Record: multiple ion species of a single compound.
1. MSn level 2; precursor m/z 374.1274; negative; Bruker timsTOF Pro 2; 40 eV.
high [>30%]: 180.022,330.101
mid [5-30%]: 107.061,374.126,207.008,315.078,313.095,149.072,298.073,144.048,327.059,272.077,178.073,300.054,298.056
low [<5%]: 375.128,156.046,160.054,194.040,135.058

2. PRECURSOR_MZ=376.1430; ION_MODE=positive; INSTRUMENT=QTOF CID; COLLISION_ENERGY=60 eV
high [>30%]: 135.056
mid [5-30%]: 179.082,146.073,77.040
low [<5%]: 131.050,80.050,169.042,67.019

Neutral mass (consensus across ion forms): 375.1347 from 374.1274 as [M-H]-; 375.1357 from 376.1430 as [M+H]+
FORMULA	C19H22ClN3O3
FRAGMENTS	from the [M-H]- precursor, 330.101 C17H17ClN3O2-, 298.073 C16H13ClN3O-, 180.022 C9H7ClNO-, 149.072 C8H9N2O-, 107.061 C6H7N2-
SMILES	COc1cc2c(cc1Cl)CN(C(=O)c1n[nH]c3c1CC(C)OC3C)CC2
